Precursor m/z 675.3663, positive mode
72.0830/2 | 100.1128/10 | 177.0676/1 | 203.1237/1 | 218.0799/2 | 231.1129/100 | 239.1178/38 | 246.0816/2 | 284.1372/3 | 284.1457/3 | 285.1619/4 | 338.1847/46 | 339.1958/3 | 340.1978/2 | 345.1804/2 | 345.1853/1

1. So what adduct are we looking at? [2M+H]+
2. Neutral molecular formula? C20H23N3O2
3. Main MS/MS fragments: 338.1847 C20H24N3O2+, 239.1178 C15H15N2O+, 231.1129 C13H15N2O2+
4. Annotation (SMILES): CN(C(=O)c1cccc(NCC(=O)NCC2CC2)c1)c1ccccc1
5. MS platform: Bruker timsTOF Pro 2
6. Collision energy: 40 eV
7. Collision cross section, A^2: 262.7
